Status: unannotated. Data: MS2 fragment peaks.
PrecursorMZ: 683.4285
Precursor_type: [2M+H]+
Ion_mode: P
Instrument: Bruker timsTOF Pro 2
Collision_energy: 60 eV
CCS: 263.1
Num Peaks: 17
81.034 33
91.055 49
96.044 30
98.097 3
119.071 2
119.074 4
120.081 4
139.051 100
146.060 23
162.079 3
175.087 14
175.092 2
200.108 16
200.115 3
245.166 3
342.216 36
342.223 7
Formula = C20H27N3O2
Name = 3-[(furan-2-yl)methyl]-1-({4-[(4-methylpiperidin-1-yl)methyl]phenyl}methyl)urea
Smiles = CC1CCN(Cc2ccc(CNC(=O)NCc3ccco3)cc2)CC1
